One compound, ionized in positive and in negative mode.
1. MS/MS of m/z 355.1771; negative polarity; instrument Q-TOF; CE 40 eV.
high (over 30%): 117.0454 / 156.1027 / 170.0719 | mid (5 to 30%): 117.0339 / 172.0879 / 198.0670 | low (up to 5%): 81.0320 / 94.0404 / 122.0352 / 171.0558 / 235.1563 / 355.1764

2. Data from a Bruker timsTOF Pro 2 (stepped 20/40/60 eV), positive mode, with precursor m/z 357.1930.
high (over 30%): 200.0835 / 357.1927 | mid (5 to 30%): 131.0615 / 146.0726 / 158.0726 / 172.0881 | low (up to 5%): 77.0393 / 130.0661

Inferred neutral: 356.1844 from 355.1771 as [M-H]-; 356.1857 from 357.1930 as [M+H]+
1. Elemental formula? C19H24N4O3
2. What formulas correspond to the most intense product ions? from the [M-H]- precursor, 235.1563 C12H19N4O-; 198.0670 C11H8N3O-; 172.0879 C10H10N3-; 170.0719 C10H8N3-; 156.1027 C8H14NO2-
3. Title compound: 3-{1-[3-(4-phenyl-4H-1,2,4-triazol-3-yl)propanoyl]piperidin-3-yl}propanoic acid
4. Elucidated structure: O=C(O)CCC1CCCN(C(=O)CCc2nncn2-c2ccccc2)C1
